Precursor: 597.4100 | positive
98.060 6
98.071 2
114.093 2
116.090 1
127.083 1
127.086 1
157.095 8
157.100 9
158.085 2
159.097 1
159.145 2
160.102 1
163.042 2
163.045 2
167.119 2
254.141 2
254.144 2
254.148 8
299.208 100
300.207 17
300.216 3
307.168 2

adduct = [2M+H]+
formula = C14H26N4O3
precursor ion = C28H53N8O6+
fragments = 299.208 C14H27N4O3+; 254.148 C12H20N3O3+; 98.060 C5H8NO+
name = 1-{[4-(dimethylamino)oxan-4-yl]methyl}-3-(1-methyl-5-oxopyrrolidin-3-yl)urea
smiles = CN1CC(NC(=O)NCC2(N(C)C)CCOCC2)CC1=O
instrument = Bruker timsTOF Pro 2
collision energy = 20/40/60 eV combined
ccs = 242.6
